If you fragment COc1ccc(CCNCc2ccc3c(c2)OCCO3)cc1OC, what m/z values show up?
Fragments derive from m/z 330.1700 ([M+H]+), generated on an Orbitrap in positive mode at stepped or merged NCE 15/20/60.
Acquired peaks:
**up to 5%** 77.039; 91.054; 93.070; 313.144
**5 to 30%** 121.065; 123.044; 330.170
**over 30%** 149.060
